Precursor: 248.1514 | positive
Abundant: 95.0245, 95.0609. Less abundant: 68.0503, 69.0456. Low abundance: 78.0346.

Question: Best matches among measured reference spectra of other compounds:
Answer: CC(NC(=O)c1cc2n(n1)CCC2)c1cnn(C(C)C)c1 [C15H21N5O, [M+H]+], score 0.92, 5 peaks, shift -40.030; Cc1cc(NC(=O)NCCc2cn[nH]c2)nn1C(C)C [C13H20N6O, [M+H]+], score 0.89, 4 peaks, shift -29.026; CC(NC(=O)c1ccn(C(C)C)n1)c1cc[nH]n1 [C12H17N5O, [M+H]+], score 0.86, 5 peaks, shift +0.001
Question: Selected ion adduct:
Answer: [M+H]+
Question: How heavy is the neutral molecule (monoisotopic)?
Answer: 247.1433
Question: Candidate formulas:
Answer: C9H18FN5O2 (-1.3 ppm), C12H17N5O (+3.3 ppm), C12H25NS2 (+5.2 ppm), C7H17F4N5 (+8.6 ppm), C11H21NO5 (+8.7 ppm); 7 CHNOPSFCl formulas within 10 ppm
Question: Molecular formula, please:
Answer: C12H17N5O
Question: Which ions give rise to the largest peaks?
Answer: 95.0609 C5H7N2+; 95.0245 C4H3N2O+; 69.0456 C3H5N2+
Question: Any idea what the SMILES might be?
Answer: CC(NC(=O)c1ccnn1C(C)C)c1cn[nH]c1
Question: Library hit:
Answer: 1-(propan-2-yl)-N-[1-(1H-pyrazol-4-yl)ethyl]-1H-pyrazole-5-carboxamide
Question: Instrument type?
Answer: Bruker timsTOF Pro 2
Question: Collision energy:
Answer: 60 eV
